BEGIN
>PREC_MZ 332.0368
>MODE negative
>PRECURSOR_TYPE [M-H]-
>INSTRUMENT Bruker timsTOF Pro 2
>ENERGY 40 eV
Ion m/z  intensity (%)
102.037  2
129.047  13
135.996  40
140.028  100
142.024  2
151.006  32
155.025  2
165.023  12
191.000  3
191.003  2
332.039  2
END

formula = C16H13Cl2N3O
smiles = Cc1c(Cl)cccc1NC(=O)CNc1cccc(Cl)c1C#N
